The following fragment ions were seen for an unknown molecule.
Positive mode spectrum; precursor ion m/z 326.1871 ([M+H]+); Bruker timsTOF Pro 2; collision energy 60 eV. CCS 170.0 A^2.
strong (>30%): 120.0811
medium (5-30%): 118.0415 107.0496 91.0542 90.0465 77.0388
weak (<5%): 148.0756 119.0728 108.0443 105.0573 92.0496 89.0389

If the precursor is [M+H]+, then M = 326.1871 - 1.0073 = 325.1798 Da.
My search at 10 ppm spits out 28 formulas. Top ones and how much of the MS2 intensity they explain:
C16H24FN3O3 -1.1 ppm, 100%
C19H23N3O2 +2.4 ppm, 100%
C14H24ClN7 +5.1 ppm, 100%
Fragment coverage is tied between C19H23N3O2 and C14H24ClN7; the assignment is C19H23N3O2 (+2.4 ppm, RDBE 10).
How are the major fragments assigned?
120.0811 C8H10N+, loss of C11H14N2O2
107.0496 C7H7O+, loss of C12H17N3O
91.0542 C7H7+, loss of C12H17N3O2; benzyl/tropylium
90.0465 C7H6+, loss of C12H18N3O2
77.0388 C6H5+, loss of C13H19N3O2; phenyl
Fragment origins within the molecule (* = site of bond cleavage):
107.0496 *C(=O)c1ccc(*)cc1
91.0542 *Cc1ccc(*)cc1
90.0465 *Cc1ccc(*)cc1
77.0388 *c1ccc(*)cc1
Verdict: N-methyl-4-({[(2R,3S)-2-(pyridin-4-yl)oxan-3-yl]amino}methyl)benzamide, formula C19H23N3O2, SMILES CNC(=O)c1ccc(CNC2CCCOC2c2ccncc2)cc1.
Closely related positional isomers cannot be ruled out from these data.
